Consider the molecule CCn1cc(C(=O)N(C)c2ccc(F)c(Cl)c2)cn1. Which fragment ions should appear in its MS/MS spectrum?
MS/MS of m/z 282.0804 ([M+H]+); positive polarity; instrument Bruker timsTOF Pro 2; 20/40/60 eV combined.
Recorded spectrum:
strong (>30%): 95.0242 [C4H3N2O+] 123.0556 [C6H7N2O+] 282.0809 [C13H14ClFN3O+]
medium (5-30%): 158.0173 [C7H6ClFN+] 186.0122 [C8H6ClFNO+]
weak (<5%): 68.0131
Ion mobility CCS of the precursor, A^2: 160.2
